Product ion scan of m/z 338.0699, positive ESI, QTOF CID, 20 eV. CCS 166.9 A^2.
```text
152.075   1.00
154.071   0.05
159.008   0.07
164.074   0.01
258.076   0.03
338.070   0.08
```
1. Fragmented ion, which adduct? [M+H]+
2. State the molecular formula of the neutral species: C13H17F2NO3S2
3. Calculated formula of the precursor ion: C13H18F2NO3S2+
4. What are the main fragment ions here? 152.075 C5H14NO2S+
5. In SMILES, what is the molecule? CC(CS(C)(=O)=O)N(C)C(=O)CSc1ccc(F)c(F)c1
